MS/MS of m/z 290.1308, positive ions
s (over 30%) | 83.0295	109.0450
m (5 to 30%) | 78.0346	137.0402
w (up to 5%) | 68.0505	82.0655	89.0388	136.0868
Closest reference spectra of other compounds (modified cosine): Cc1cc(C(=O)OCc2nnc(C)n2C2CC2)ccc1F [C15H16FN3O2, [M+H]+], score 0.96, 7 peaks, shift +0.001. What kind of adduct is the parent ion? [M+H]+. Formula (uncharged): C15H16FN3O2. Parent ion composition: C15H17FN3O2+. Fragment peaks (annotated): 137.0402 C8H6FO+, 109.0450 C7H6F+, 89.0388 C7H5+. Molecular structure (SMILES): Cc1cc(F)cc(C(=O)OCc2nnc(C)n2C2CC2)c1. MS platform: Bruker timsTOF Pro 2. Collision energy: 60 eV. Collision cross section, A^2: 169.5.
